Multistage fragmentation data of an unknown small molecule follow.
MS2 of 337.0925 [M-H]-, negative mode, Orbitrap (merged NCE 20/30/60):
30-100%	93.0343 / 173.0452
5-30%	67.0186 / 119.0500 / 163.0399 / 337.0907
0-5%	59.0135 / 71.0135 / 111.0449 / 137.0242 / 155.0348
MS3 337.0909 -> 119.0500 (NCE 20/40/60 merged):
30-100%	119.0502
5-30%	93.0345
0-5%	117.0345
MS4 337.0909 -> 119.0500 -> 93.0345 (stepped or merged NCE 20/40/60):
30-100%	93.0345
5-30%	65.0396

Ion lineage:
C16H17O8- -(C8H10O7)-> C8H7O- -(C2H2)-> C6H5O-
1. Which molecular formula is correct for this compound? C16H18O8
2. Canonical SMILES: O=C(C=Cc1ccc(O)cc1)OC1C(O)CC(O)(C(=O)O)CC1O
3. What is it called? 4-p-Coumaroylquinic acid
